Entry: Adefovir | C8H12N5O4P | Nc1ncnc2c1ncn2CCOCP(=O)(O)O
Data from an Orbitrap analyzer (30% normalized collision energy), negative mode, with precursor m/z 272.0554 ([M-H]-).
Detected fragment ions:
62.9637:5 80.9741:6 110.9848:9 134.0465:100 137.0001:37 272.0540:11
